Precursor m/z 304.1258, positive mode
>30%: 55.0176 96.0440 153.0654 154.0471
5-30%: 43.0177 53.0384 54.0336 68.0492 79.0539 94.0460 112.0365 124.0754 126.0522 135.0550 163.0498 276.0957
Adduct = [M+H]+
Neutral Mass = 303.1195
Candidate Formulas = C9H23FN3O3PS (+1.1 ppm), C10H17N5O6 (+2.1 ppm), C13H16F3N3O2 (-3.1 ppm), C13H22ClN3OS (+4.3 ppm), C8H22FN5O2S2 (-4.5 ppm); 18 CHNOPSFCl formulas within 5 ppm
Formula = C13H16F3N3O2
Smiles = C(F)(F)(F)CN(C)C(=O)Cn1cnc(C2CCC2)cc1=O
Instrument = Orbitrap ID-X
Collision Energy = NCE 60
